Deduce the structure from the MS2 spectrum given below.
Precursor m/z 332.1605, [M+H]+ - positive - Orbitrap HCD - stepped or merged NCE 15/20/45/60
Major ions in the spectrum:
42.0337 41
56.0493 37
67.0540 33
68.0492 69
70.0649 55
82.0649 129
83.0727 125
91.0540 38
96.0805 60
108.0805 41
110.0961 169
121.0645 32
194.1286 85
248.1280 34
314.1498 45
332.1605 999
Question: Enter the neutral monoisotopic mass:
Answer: 331.1532
Question: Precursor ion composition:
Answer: C17H22N3O4+
Question: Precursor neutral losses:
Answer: H2O (water) to 314.1498
Question: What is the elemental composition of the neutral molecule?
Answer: C17H21N3O4
Question: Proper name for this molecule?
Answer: 3-{2-[3-(3-methyl-1,2,4-oxadiazol-5-yl)piperidin-1-yl]ethoxy}benzoic acid
Question: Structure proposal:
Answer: Cc1noc(C2CCCN(CCOc3cccc(C(=O)O)c3)C2)n1
